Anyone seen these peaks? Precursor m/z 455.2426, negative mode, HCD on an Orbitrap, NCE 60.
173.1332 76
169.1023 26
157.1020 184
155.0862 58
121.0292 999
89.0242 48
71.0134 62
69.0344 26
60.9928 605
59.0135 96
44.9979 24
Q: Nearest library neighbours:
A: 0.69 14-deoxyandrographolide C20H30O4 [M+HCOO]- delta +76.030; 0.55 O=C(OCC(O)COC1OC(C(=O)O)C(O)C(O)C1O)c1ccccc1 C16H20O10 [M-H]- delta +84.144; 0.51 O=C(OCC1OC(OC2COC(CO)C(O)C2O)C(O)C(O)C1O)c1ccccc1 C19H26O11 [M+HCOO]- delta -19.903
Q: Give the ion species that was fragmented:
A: [M-H]-
Q: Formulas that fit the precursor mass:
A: C21H45O4PS2 (+0.4 ppm), C18H35F3N6O2S (+1.0 ppm), C14H37N10O3PS (-2.1 ppm), C27H36O6 (-2.9 ppm), C28H40OS2 (-4.8 ppm); 60 CHNOPSFCl formulas within 5 ppm
Q: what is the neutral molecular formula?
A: C27H36O6
Q: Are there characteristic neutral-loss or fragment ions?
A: 59.0135 = acetate or sugar cross-ring ion
Q: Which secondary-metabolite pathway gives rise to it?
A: Terpenoids; Diterpenoids; Labdane diterpenoids
Q: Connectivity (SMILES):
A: C=C1C(O)C(OC(=O)c2ccccc2)C2C(C)(C(=O)O)CCCC2(C)C1CCC(C)=CCO
Q: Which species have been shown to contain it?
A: Scoparia dulcis
